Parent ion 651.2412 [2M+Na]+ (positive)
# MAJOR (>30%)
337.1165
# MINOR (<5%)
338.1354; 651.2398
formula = C17H18N2O4
precursor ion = C34H36N4NaO8+
fragments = 337.1165 C17H18N2NaO4+
instrument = Bruker timsTOF Pro 2
collision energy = 20 eV
ccs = 249.2
